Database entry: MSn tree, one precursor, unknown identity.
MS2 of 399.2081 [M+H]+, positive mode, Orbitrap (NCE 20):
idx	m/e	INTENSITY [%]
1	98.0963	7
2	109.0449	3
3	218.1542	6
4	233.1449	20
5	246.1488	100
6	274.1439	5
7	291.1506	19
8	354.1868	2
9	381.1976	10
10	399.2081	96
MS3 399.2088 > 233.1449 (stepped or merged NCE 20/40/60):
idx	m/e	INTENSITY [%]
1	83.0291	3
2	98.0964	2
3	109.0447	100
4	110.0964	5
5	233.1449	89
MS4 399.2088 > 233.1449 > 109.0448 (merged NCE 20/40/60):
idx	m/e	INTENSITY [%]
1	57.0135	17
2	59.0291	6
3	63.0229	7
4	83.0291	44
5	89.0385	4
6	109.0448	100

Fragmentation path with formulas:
C23H28FN2O3+ -(C9H10O3)-> C14H18FN2+ -(C7H12N2)-> C7H6F+
Q: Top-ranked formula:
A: C23H27FN2O3
Q: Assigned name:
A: N-[(3-FLUOROPHENYL)METHYL]-3-METHYL-1-[2-(3-METHYLPHENOXY)ACETYL]PIPERIDINE-3-CARBOXAMIDE
Q: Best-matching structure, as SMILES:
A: Cc1cccc(OCC(=O)N2CCCC(C)(C(=O)NCc3cccc(F)c3)C2)c1
